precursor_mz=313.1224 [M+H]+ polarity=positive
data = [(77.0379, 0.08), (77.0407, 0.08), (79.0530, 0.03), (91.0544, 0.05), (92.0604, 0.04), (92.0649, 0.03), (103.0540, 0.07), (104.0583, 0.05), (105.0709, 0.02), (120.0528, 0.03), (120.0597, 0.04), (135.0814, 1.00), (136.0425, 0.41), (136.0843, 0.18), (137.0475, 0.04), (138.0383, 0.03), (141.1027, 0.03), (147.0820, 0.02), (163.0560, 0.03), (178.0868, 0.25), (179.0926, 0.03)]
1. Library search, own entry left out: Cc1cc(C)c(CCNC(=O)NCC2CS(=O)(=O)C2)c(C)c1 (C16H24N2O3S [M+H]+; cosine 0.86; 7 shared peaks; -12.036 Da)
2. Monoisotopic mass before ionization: 312.1144
3. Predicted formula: C14H20N2O4S
4. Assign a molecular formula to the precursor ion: C14H21N2O4S+
5. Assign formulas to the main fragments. 178.0868 C10H12NO2+; 136.0425 C4H10NO2S+; 135.0814 C9H11O+
6. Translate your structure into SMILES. N1(C(=O)NCc2cc(C)cc(OC)c2)CCS(=O)(=O)CC1
7. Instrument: Bruker timsTOF Pro 2
8. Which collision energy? stepped 20/40/60 eV
9. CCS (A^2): 245.0
